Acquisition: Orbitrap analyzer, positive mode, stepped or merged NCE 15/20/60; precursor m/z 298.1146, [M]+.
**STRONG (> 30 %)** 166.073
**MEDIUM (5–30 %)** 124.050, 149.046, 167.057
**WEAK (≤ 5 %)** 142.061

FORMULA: C11H16N5O5+
FRAGMENTS: 166.073 C6H8N5O+, 149.046 C6H5N4O+
CLASS: Nucleosides, nucleotides, and analogues / Purine nucleosides
GROUPS: alcohol, imidazole, pyrimidine
SMILES: Cn1c[n+](C2OC(CO)C(O)C2O)c2[nH]c(N)nc(=O)c21
